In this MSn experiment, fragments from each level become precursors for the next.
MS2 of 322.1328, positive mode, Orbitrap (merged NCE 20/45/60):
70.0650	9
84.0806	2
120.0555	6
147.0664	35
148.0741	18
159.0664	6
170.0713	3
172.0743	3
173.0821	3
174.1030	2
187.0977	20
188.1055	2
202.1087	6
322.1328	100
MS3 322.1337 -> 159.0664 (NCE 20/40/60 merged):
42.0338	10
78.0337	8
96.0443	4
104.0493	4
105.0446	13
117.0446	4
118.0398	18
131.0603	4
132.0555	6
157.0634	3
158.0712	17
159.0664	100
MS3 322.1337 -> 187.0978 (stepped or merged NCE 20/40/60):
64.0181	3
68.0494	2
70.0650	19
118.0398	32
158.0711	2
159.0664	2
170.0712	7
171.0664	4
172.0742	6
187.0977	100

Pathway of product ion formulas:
C14H20N5O2S+ -(C6H13NO2S)-> C8H7N4+
C14H20N5O2S+ -(C4H9NO2S)-> C10H11N4+
- Precursor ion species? [M+H]+
- Molecular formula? C14H19N5O2S
- Report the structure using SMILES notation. CN(C1CCN(c2ncnc3[nH]ccc23)C1)S(=O)(=O)C1CC1
